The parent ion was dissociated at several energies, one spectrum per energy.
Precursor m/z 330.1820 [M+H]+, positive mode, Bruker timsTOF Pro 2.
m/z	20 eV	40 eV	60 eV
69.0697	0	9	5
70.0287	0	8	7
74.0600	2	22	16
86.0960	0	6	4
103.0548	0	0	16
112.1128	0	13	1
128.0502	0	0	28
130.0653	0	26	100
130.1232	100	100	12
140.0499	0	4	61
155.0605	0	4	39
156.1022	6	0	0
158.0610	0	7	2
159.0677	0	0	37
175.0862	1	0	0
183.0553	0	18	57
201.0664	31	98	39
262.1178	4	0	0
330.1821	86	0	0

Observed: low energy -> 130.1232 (C7H16NO+) base peak; high energy -> 130.0653 (C9H8N+) base peak.
{"formula": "C18H23N3O3", "smiles": "CCCC1CN(C(=O)NCc2cc(=O)[nH]c3ccccc23)CCO1", "name": "N-[(2-oxo-1,2-dihydroquinolin-4-yl)methyl]-2-propylmorpholine-4-carboxamide"}
